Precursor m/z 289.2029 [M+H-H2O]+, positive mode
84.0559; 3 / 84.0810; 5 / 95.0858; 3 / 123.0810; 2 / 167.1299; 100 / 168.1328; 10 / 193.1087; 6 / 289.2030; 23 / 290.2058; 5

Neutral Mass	306.2056
Formula	C16H26N4O2
Smiles	Cc1nc(C2CCCCN2C(=O)CC2(O)CCCCC2)n[nH]1
Instrument	Bruker timsTOF Pro 2
Collision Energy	20 eV
Ccs	171.1
